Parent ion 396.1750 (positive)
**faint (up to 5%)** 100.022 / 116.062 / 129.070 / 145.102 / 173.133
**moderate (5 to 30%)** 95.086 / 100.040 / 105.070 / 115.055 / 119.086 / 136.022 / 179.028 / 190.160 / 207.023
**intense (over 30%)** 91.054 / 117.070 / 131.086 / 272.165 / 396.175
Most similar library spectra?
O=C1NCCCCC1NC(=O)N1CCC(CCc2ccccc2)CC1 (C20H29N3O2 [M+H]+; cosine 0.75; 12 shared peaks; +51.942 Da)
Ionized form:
[M+H]+
Predicted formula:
C22H25N3O2S
Top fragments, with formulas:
131.086 C10H11+, 117.070 C9H9+, 91.054 C7H7+
What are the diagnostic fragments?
91.054 = benzyl/tropylium
Substructures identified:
amide, benzene ring, pyrrolidine, thiophene
Connectivity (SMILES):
CCC(c1ccccc1)C1CCCN1C(=O)CCc1nc(-c2cccs2)no1
Which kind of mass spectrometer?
Bruker timsTOF Pro 2
Energy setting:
stepped 20/40/60 eV
CCS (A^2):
195.8
